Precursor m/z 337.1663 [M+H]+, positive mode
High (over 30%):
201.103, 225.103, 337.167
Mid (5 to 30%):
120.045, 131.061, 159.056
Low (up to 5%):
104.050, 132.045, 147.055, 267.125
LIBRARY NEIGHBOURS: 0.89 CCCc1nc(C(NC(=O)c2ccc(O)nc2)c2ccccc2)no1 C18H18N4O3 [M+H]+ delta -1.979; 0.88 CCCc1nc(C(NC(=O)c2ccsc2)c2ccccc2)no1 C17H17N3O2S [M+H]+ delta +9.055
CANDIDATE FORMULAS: C11H22ClFN8O (+0.3 ppm), C19H20N4O2 (+1.2 ppm), C11H21F5N4O2 (+1.7 ppm), C17H19F3N4 (+8.5 ppm), C10H23F3N4O5 (-9.0 ppm); 45 CHNOPSFCl formulas within 10 ppm
FORMULA: C19H20N4O2
SMILES: c1(C(NC(=O)c2ccc(C)nc2)c2ccccc2)noc(CCC)n1
INSTRUMENT: Bruker timsTOF Pro 2
COLLISION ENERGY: 20 eV
CCS: 195.0
